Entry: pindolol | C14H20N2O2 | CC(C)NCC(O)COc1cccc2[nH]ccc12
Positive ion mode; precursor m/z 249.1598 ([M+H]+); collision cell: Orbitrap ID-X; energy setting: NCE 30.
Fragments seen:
249.1596	145
172.0757	301
146.0599	172
144.0807	89
134.0599	91
118.0650	21
116.1068	999
98.0962	152
86.0962	24
74.0598	211
72.0806	246
58.0650	97
56.0493	122
